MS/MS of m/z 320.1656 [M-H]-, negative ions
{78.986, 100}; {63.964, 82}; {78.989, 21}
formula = C13H27N3O4S
name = N-{2-[4-(2-hydroxy-3,3-dimethylbutyl)piperazin-1-yl]-2-oxoethyl}methanesulfonamide
smiles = CC(C)(C)C(O)CN1CCN(C(=O)CNS(C)(=O)=O)CC1
instrument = Bruker timsTOF Pro 2
collision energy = 60 eV
ccs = 183.5
